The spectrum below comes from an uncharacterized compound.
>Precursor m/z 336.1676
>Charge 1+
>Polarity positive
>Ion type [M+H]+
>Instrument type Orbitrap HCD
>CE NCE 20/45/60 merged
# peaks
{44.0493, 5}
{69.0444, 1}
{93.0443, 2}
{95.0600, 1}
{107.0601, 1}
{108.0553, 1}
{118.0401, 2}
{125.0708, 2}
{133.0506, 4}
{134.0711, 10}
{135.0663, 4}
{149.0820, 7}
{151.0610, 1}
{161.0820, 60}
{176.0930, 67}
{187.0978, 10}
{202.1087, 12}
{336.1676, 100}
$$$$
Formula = C16H17N9
Smiles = c1cc2nc(N3CCN(c4ncnc5c4ncn5C)CC3)ccn2n1
